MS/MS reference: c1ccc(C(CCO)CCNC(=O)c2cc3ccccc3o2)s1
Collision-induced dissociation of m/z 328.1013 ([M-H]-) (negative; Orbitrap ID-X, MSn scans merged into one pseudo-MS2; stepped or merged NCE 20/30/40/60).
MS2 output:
41.003 (20, C2HO-), 41.998 (73, CNO-), 55.019 (7, C3H3O-), 117.034 (100, C8H5O-), 202.087 (77, C12H12NO2-), 210.058 (44, C10H12NO2S-), 328.100 (58, C18H18NO3S-)
